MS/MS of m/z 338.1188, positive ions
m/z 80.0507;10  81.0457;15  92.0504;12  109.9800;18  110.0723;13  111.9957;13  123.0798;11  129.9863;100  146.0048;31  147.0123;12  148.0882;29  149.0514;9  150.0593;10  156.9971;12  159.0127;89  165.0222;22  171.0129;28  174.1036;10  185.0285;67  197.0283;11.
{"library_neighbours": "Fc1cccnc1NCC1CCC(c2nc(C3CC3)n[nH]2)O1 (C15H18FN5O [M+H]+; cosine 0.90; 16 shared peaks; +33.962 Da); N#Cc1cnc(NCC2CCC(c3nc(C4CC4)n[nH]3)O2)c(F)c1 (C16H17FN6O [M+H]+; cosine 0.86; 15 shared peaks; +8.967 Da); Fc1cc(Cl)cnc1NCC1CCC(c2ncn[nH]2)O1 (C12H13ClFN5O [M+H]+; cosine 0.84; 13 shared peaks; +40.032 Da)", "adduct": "[M+H]+", "neutral_mass": "337.1106", "candidate_formulas": "C13H22ClFN3O2P (-2.1 ppm), C12H20FN3O5S (+2.2 ppm), C15H17ClFN5O (+2.8 ppm), C8H19F3N5O4P (-3.4 ppm), C20H19NO2S (-6.3 ppm); 66 CHNOPSFCl formulas within 10 ppm", "formula": "C15H17ClFN5O", "fragments": "185.0285 C8H7ClFN2+, 171.0129 C7H5ClFN2+, 159.0127 C6H5ClFN2+, 147.0123 C5H5ClFN2+, 129.9863 C5H2ClFN+", "groups": "pyridine, aryl fluoride, aryl chloride", "smiles": "c1(Cl)cnc(NCC2CCC(c3nc(C4CC4)n[nH]3)O2)c(F)c1", "instrument": "Bruker timsTOF Pro 2", "collision_energy": "60 eV", "ccs": "173.5"}
